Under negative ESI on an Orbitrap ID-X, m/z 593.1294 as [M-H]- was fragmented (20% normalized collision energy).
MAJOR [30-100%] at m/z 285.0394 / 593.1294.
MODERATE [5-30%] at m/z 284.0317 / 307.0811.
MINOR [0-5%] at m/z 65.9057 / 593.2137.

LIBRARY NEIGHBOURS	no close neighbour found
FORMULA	C30H26O13
FRAGMENTS	307.0811 C15H15O7-, 285.0394 C15H9O6-, 284.0317 C15H8O6-
CLASS	Flavonoids / Flavonoid glycosides
NP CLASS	Shikimates and Phenylpropanoids / Flavonoids / Flavonols
SMILES	C(=O)(C=Cc1ccc(O)cc1)OCC1OC(Oc2c(-c3ccc(O)cc3)oc3cc(O)cc(O)c3c2=O)C(O)C(O)C1O
NAME	Tiliroside
REPORTED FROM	Quercus ilex, Phlomoides spectabilis, Pteridium aquilinum and others
